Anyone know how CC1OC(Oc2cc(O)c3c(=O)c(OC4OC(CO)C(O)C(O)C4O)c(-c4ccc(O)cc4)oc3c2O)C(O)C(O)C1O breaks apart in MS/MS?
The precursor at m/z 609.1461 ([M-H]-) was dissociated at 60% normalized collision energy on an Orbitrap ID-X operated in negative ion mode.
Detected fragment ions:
165.9899 | 79; 243.0289 | 125; 255.0289 | 869 "C14H7O5-"; 271.0238 | 999 "C14H7O6-"
272.0316 | 253 "C14H8O6-"; 299.0188 | 690 "C15H7O7-"; 300.0265 | 600 "C15H8O7-"; 301.0344 | 220 "C15H9O7-"
